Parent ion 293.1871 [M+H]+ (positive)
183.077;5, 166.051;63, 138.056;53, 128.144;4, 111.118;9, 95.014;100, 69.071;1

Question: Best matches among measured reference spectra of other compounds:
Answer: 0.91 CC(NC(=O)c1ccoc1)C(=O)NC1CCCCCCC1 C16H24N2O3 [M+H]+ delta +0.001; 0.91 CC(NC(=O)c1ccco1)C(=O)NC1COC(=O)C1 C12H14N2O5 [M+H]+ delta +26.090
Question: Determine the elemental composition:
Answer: C16H24N2O3
Question: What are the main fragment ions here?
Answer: 183.077 C8H11N2O3+, 166.051 C8H8NO3+, 138.056 C7H8NO2+, 111.118 C8H15+, 95.014 C5H3O2+
Question: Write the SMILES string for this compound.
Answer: CC1CCC(C)(NC(=O)C(C)NC(=O)c2ccoc2)CC1
Question: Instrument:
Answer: Bruker timsTOF Pro 2
Question: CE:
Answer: 20/40/60 eV combined
Question: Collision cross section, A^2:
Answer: 173.3
